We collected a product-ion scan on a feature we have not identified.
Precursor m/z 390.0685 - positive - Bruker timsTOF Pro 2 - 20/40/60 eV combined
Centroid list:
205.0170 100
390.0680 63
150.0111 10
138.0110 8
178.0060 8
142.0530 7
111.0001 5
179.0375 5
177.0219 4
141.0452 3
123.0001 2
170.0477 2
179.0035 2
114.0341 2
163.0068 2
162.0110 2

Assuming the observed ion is [M+H]+, M is 390.0685 - 1.0073 = 389.0612 Da.
Mass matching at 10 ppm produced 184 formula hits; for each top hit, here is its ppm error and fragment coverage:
C21H9F2N3O3 +0.1 ppm, 100%
C16H15N5O3S2 -1.0 ppm, 100%
C11H7F4N9O3 +1.1 ppm, 100%
C12H12FN5O9 -1.8 ppm, 100%
C18H16ClN3O3S +2.9 ppm, 100%
Peak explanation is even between C18H16ClN3O3S and C21H9F2N3O3. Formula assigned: C18H16ClN3O3S (+2.9 ppm, RDBE 12).
Main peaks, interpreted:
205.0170 C10H6ClN2O+, loss of C8H11NO2S
179.0375 C9H8ClN2+, loss of C9H9NO3S
177.0219 C9H6ClN2+, loss of C9H11NO3S
111.0001 C6H4Cl+, loss of C12H13N3O3S
Bond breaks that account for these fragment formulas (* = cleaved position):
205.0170 *C(=O)c1cnn(-c2ccccc2Cl)c1
179.0375 *c1cnn(-c2ccccc2Cl)c1
177.0219 *c1cnn(-c2ccccc2Cl)c1
111.0001 *c1ccccc1Cl
Identified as Cc1c(NC(=O)c2cnn(-c3ccccc3Cl)c2)cccc1S(C)(=O)=O (molecular formula C18H16ClN3O3S).
